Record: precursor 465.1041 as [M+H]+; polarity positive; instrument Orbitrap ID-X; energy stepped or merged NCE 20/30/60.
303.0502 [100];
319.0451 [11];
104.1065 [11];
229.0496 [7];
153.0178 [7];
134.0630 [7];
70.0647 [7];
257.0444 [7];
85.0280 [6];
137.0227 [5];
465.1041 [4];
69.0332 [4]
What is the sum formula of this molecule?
C21H20O12
Peak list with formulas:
303.0502 C15H11O7+; 257.0444 C14H9O5+; 153.0178 C7H5O4+; 137.0227 C7H5O3+; 85.0280 C4H5O2+; 69.0332 C4H5O+
What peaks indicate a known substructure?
153.0178 = flavonoid A-ring RDA ion (1,3A+)
Superclass/class:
Phenylpropanoids and polyketides > Flavonoids > Flavonoid glycosides
Predicted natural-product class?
Shikimates and Phenylpropanoids / Flavonoids / Flavonols
Give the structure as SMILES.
O=c1c(O)c(-c2ccc(OC3OC(CO)C(O)C(O)C3O)c(O)c2)oc2cc(O)cc(O)c12
What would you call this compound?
Spiraeoside
What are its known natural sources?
Allium cepa, Filipendula ulmaria and others
